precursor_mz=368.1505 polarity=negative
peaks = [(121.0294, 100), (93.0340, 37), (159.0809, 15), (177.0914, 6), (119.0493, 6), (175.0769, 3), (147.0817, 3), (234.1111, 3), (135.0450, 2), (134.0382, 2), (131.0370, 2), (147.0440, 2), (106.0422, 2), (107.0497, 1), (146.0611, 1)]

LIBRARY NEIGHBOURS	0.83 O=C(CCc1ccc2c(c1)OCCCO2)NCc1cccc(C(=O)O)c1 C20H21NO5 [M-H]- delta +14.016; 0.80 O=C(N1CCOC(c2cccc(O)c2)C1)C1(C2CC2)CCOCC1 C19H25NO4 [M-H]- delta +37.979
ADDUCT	[M-H]-
NEUTRAL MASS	369.1576
FORMULA	C21H23NO5
FRAGMENTS	234.1111 C13H16NO3-; 177.0914 C11H13O2-; 175.0769 C11H11O2-; 159.0809 C11H11O-; 147.0817 C10H11O-; 121.0294 C7H5O2-; 119.0493 C8H7O-; 93.0340 C6H5O-
GROUPS	carboxylic acid; amide; benzene ring
SMILES	CN(Cc1ccc(C(=O)O)cc1)C(=O)CCc1ccc2c(c1)OCCCO2
INSTRUMENT	Bruker timsTOF Pro 2
COLLISION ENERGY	60 eV
CCS	207.8
